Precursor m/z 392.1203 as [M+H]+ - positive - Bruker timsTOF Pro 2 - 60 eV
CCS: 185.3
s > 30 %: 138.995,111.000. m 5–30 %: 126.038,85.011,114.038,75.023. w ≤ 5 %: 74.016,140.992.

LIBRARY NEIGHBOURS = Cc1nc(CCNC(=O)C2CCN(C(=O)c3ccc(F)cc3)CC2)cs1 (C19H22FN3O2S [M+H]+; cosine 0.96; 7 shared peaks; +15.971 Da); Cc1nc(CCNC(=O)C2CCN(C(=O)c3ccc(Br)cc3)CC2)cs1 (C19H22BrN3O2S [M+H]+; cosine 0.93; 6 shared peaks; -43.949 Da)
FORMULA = C19H22ClN3O2S
FRAGMENTS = 138.995 C7H4ClO+, 126.038 C6H8NS+, 114.038 C5H8NS+, 111.000 C6H4Cl+, 75.023 C6H3+
RDBE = 10
SMILES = Cc1nc(CCNC(=O)C2CCN(C(=O)c3ccc(Cl)cc3)CC2)cs1
NAME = 1-(4-chlorobenzoyl)-N-[2-(2-methyl-1,3-thiazol-4-yl)ethyl]piperidine-4-carboxamide
